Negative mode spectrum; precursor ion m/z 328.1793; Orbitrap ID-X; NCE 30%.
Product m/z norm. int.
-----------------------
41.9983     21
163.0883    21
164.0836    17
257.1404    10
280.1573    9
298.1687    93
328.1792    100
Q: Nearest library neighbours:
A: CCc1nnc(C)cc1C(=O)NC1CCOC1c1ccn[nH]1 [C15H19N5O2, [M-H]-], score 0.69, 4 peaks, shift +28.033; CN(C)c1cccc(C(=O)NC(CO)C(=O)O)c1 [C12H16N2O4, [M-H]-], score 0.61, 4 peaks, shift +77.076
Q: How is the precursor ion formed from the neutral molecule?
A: [M-H]-
Q: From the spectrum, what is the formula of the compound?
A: C17H23N5O2
Q: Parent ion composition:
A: C17H22N5O2-
Q: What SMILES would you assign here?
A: Cc1c(C2OCCC2NC(=O)c2ccnc(N(C)C)c2)cnn1C
